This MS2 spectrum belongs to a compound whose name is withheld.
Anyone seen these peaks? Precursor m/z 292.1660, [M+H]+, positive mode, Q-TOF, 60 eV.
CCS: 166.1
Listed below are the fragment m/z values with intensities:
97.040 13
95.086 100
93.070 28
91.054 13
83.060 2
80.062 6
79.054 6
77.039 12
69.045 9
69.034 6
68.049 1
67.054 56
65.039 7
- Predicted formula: C15H21N3O3
- Rings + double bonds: 7
- Functional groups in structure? amide
- Translate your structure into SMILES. Cc1noc(COC2CN(C(=O)C3CC=CCC3C)C2)n1
